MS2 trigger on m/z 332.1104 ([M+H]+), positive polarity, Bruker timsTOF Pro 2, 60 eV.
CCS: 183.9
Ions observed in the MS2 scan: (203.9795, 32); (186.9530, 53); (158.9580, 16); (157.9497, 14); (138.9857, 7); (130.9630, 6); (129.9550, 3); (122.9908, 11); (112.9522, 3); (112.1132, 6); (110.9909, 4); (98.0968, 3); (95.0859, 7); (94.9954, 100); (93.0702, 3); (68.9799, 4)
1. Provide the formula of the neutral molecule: C13H21N3O3S2
2. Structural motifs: amide, primary amine, sulfonamide, piperidine, thiophene
3. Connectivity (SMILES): Cc1sc(C(=O)N2CCCC(C)C2CN)cc1S(N)(=O)=O
